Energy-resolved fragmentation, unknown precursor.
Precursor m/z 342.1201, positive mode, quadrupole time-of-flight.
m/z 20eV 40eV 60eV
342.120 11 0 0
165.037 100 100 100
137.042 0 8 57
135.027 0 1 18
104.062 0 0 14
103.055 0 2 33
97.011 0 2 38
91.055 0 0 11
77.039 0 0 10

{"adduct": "[M+H]+", "fragments": "165.037 C9H9OS+; 137.042 C8H9S+; 135.027 C8H7S+; 97.011 C5H5S+", "formula": "C16H23NO3S2", "smiles": "CS(=O)(=O)CC1CCCCN1C(=O)c1csc2c1CCCC2"}
